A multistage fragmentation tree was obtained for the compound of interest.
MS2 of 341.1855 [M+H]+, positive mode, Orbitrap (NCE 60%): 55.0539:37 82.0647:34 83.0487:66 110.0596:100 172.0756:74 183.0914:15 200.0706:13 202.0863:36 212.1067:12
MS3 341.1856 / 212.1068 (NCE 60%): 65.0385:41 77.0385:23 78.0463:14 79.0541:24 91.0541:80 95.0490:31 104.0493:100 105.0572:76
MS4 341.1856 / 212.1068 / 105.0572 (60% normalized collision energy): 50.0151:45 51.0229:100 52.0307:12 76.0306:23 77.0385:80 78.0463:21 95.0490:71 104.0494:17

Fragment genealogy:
C20H25N2O3+, minus C6H11NO2 gives C14H14NO+, minus C7H7O gives C7H7N+
formula: C20H24N2O3
smiles: C(=O)(Nc1ccc(Oc2ccc(C)cc2)cc1)C1(COC)CCNC1
